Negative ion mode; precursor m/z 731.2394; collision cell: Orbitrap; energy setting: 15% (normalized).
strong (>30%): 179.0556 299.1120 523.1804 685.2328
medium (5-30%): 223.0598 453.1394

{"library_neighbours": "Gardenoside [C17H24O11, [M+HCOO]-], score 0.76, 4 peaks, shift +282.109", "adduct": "[M+HCOO]-", "formula": "C31H42O17", "rdbe": "11", "groups": "ester, phenol, alcohol, methoxy, glycoside, benzene ring", "name": "Nuezhenide", "smiles": "C1(CC(=O)OCC2OC(OCCc3ccc(O)cc3)C(O)C(O)C2O)C(C(=O)OC)=COC(OC2OC(CO)C(O)C(O)C2O)C1=CC", "reported_from": "Ligustrum lucidum, Ligustrum japonicum, Syringa vulgaris and others"}
